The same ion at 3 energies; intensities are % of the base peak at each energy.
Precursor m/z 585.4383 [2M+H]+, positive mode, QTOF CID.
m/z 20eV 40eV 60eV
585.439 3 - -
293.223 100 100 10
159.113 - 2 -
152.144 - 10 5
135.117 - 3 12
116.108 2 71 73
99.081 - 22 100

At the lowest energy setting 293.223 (C17H29N2O2+) is the base peak; at the highest, 99.081 (C6H11O+) is.
- For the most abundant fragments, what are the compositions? 293.223 C17H29N2O2+; 152.144 C10H18N+; 135.117 C10H15+; 116.108 C6H14NO+; 99.081 C6H11O+
- Deduce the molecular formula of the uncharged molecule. C17H28N2O2
- SMILES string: O=C(NCC1CCOCC1)NC1CC2CC1C1CCCC21
